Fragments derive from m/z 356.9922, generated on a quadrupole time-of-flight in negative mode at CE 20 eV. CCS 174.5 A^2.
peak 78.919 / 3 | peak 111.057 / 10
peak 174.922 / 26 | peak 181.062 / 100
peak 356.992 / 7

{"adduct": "[M-H]-", "neutral_mass": "357.9987", "formula": "C13H15BrN2O3S", "diagnostic_ions": "78.919 = bromide", "name": "3-bromo-N-[2,5-dioxo-1-(propan-2-yl)pyrrolidin-3-yl]-4-methylthiophene-2-carboxamide", "smiles": "Cc1csc(C(=O)NC2CC(=O)N(C(C)C)C2=O)c1Br"}
